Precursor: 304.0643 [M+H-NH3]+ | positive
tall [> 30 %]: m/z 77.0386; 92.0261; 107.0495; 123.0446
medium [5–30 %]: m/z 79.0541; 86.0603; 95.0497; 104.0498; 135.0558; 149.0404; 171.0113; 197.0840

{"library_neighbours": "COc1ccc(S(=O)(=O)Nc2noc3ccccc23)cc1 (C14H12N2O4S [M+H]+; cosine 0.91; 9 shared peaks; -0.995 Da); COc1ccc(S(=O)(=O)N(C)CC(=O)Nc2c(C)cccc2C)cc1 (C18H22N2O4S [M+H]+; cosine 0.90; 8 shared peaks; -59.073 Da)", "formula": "C15H16N2O4S", "fragments": "171.0113 C7H7O3S+; 107.0495 C7H7O+; 104.0498 C7H6N+; 95.0497 C6H7O+; 92.0261 C6H4O+; 79.0541 C6H7+; 77.0386 C6H5+", "smiles": "c1(C(N)=O)ccccc1N(C)S(=O)(=O)c1ccc(OC)cc1", "instrument": "Bruker timsTOF Pro 2", "collision_energy": "40 eV", "ccs": "160.3"}
